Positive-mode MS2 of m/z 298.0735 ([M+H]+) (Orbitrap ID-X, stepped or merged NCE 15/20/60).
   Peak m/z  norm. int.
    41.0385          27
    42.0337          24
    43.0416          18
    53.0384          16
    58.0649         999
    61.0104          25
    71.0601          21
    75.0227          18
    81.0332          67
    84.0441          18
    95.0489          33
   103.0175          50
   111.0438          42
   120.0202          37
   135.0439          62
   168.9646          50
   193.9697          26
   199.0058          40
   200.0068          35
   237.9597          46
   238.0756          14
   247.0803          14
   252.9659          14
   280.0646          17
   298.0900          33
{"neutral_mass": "297.0671", "precursor_ion": "C13H16NO5S+", "fragments": "199.0058 C8H7O4S+, 135.0439 C8H7O2+, 103.0175 C7H3O+, 81.0332 C5H5O+, 58.0649 C3H8N+", "formula": "C13H15NO5S", "rdbe": "7", "groups": "ester; amide; methoxy; benzene ring", "smiles": "COC(=O)c1ccc(S(=O)(=O)CC(=O)NC2CC2)cc1"}
